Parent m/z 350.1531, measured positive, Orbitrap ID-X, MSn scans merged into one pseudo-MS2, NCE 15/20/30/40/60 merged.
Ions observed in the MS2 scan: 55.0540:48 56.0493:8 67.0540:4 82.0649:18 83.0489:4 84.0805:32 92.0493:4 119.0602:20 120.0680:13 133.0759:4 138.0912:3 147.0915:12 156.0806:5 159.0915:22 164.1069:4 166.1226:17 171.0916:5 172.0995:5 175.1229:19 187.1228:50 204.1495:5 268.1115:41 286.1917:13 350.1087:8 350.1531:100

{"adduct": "[M+H]+", "neutral_mass": "349.1460", "formula": "C17H23N3O3S", "rdbe": "8", "smiles": "CN1c2ccccc2N(C2CCN(C(=O)C3CCC3)CC2)S1(=O)=O"}
